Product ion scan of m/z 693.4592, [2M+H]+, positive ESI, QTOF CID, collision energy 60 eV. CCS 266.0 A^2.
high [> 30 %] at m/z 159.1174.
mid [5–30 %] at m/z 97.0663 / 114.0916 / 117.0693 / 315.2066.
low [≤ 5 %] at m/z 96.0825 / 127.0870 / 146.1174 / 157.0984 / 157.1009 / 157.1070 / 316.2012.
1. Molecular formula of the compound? C20H30N2O3
2. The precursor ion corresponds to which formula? C40H61N4O6+
3. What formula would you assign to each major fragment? 315.2066 C19H27N2O2+; 159.1174 C12H15+; 117.0693 C9H9+; 114.0916 C6H12NO+; 97.0663 C6H9O+
4. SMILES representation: COC1(CNC(=O)NC2c3ccccc3CCC2(C)C)CCOCC1
